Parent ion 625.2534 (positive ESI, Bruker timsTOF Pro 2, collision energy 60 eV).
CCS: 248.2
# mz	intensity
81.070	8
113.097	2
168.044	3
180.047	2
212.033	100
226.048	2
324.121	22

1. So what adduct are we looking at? [2M+Na]+
2. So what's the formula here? C17H19NO4
3. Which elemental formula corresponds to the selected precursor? C34H38N2NaO8+
4. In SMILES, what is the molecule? COC1CCCCC1OC(=O)c1coc(-c2ccccc2)n1
